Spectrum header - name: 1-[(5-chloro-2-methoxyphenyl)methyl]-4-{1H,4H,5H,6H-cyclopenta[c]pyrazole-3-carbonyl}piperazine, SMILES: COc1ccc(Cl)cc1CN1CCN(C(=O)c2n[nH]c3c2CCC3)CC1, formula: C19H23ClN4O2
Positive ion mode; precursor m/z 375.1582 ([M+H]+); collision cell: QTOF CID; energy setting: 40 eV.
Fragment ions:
155.026[100.0%]; 125.016[55.3%]; 127.031[12.7%]; 135.056[9.1%]; 91.055[5.1%]; 219.124[3.2%]; 89.039[3.0%]; 153.022[2.6%]
CCS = 194.7
